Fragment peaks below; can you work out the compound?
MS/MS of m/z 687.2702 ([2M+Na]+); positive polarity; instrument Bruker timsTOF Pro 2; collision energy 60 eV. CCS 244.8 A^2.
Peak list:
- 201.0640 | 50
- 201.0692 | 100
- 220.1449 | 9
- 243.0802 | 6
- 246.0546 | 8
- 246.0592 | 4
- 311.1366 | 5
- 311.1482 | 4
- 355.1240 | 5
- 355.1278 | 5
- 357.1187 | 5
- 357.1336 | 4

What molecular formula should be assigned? C14H24N2O5S. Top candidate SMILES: S(C)(=O)(=O)N1CCC(NC(=O)C2(C(=O)O)CCCCC2)CC1.
